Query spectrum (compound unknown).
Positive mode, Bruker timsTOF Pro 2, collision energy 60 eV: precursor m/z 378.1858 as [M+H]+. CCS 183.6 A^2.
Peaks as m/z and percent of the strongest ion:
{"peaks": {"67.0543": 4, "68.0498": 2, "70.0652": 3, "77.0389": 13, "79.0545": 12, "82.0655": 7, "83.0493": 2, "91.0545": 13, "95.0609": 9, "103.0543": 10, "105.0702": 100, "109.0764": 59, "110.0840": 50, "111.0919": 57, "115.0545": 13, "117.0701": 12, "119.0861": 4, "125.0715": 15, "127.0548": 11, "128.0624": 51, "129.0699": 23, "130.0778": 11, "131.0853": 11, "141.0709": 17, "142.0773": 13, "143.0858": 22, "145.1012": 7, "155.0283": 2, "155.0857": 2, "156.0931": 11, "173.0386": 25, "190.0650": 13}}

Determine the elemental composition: C19H27N3O3S
Output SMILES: Cc1ccccc1C1(CNS(=O)(=O)c2c(C)nn(C)c2C)CCOCC1
